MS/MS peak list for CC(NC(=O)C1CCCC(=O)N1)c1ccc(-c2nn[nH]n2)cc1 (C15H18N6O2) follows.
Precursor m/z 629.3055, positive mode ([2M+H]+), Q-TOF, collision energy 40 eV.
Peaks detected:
98.0606	15
134.0971	7
143.0818	100
145.0763	96
173.0826	26
287.1501	11
315.1566	34
CCS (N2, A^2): 236.1
